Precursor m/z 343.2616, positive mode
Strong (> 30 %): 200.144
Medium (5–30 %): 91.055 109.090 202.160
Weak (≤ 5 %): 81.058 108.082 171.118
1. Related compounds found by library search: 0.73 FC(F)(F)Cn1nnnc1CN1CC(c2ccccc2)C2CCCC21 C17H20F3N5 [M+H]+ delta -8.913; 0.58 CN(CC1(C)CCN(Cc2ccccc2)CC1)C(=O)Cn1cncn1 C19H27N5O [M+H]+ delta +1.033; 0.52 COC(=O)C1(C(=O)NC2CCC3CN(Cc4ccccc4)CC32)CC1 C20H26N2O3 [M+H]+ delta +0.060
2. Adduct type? [M+H]+
3. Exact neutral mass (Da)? 342.2532
4. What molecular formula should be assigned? C19H30N6
5. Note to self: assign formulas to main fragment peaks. 200.144 C14H18N+; 109.090 C7H11N+; 91.055 C7H7+
6. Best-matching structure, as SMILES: n1(C)nnnc1C(C)N(C)CC1(C)CCN(Cc2ccccc2)CC1
7. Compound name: [(1-benzyl-4-methylpiperidin-4-yl)methyl](methyl)[1-(1-methyl-1H-1,2,3,4-tetrazol-5-yl)ethyl]amine
8. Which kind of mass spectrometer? Bruker timsTOF Pro 2
9. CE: 40 eV
10. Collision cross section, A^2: 179.4
